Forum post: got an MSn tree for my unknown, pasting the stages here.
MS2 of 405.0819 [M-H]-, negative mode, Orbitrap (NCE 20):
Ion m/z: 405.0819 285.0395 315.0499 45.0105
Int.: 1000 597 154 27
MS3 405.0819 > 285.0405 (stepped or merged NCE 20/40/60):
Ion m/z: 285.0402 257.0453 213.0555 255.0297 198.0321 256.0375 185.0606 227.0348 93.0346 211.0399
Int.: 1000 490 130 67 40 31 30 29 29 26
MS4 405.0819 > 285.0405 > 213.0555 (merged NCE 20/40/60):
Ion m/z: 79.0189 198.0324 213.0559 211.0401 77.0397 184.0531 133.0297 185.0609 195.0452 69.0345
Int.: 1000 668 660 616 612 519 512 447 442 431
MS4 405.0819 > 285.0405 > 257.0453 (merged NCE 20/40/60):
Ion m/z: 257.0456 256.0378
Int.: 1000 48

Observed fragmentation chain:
C19H17O10- -(C4H8O4)-> C15H9O6- -(C2O3)-> C13H9O3-
C19H17O10- -(C4H8O4)-> C15H9O6- -(CO)-> C14H9O5-
Question: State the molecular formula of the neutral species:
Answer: C19H18O10
Question: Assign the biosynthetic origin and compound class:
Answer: Shikimates and Phenylpropanoids / Xanthones
Question: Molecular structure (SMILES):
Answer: O=c1c2cc(O)ccc2oc2cc(O)c(C3OC(CO)C(O)C(O)C3O)c(O)c12
Question: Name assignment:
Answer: Neolancerin
Question: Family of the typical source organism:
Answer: Hypericaceae
